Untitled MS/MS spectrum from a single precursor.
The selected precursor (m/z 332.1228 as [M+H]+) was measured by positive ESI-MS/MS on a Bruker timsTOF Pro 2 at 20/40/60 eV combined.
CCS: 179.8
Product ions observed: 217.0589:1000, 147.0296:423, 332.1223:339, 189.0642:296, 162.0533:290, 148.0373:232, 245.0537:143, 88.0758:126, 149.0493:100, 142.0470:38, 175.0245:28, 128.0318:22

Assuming [M+H]+, what neutral mass results? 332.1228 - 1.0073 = 331.1155 Da.
Formula: C14H16F3N3O3, +3.5 ppm, RDBE 7 (one of 58 candidates at 10 ppm).
MS2 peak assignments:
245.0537 C10H8F3N2O2+, loss of morpholine (C4H9NO)
217.0589 C9H8F3N2O+, loss of C5H9NO2
189.0642 C8H8F3N2+, loss of C6H9NO3
148.0373 C6H5F3N+, loss of C8H12N2O3
147.0296 C6H4F3N+, loss of C8H13N2O3
Rough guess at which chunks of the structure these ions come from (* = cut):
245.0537 *C(=O)C(C)NC(=O)c1ccncc1C(F)(F)F
217.0589 *C(C)NC(=O)c1ccncc1C(F)(F)F
148.0373 *c1ccncc1C(F)(F)F
147.0296 *c1ccncc1C(F)(F)F
Formula C14H16F3N3O3 - structure C(=O)(C(C)NC(=O)c1ccncc1C(F)(F)F)N1CCOCC1.
A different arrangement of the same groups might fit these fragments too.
